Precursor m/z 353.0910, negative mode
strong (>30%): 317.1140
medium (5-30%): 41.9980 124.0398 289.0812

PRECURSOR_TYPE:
[M+Cl]-
Formula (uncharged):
C16H18N2O5
Any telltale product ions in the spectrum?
41.9980 = cyanate
Elucidated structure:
COc1cc(C(=O)Nc2onc3c2CCC3)cc(OC)c1OC
MS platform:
Orbitrap ID-X
Energy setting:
20% (normalized)
